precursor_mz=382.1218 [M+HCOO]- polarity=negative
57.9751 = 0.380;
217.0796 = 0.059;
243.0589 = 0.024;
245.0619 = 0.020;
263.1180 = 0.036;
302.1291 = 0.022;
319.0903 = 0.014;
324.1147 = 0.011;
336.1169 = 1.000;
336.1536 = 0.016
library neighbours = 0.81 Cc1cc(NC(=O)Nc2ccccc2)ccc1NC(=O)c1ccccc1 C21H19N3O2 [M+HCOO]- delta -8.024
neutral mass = 337.1249
formula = C19H19N3OS
rdbe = 12
groups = amide; benzene ring
smiles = CC1=C(C(=O)Nc2ccccc2)C(c2ccccc2)NC(=S)N1C
instrument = Orbitrap ID-X
collision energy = 20% (normalized)
